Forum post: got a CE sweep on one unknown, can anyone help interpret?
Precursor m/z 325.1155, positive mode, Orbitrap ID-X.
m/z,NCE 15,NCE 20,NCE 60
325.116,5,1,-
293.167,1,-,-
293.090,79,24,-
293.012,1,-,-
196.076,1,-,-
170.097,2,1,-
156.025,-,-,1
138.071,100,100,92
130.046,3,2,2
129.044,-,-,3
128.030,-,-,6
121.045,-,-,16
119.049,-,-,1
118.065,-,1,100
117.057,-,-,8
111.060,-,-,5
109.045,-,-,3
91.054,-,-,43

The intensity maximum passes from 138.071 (C8H9FN+) at low energy to 118.065 (C8H8N+) at high energy.
Adduct	[M+H]+
Fragments	293.090 C15H12F3N2O+; 138.071 C8H9FN+; 121.045 C8H6F+; 118.065 C8H8N+; 91.054 C7H7+
Formula	C16H15F3N2O2
Smiles	COC(CNC(=O)Nc1c(F)cccc1F)c1cccc(F)c1
